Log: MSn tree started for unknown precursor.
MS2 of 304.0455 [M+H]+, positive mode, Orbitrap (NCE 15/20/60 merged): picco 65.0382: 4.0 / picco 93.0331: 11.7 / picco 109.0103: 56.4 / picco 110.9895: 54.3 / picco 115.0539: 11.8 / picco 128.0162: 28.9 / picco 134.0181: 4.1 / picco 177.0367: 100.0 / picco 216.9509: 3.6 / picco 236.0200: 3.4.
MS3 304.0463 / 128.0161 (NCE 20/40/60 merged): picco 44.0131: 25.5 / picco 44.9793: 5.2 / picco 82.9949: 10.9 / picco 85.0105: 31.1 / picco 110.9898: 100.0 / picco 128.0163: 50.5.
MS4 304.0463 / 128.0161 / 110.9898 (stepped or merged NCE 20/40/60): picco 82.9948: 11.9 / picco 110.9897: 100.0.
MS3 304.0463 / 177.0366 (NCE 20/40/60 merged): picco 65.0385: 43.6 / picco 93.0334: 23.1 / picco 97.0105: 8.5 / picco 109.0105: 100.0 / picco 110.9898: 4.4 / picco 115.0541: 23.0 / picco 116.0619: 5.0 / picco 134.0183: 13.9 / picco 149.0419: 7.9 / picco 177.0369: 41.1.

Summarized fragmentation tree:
C15H14NO2S2+, minus C10H8OS gives C5H6NOS+, minus H3N gives C5H3OS+
C15H14NO2S2+, minus C5H5NOS gives C10H9OS+
What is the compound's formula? C15H13NO2S2
What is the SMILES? O=C(NCC(c1ccsc1)c1ccco1)c1cccs1
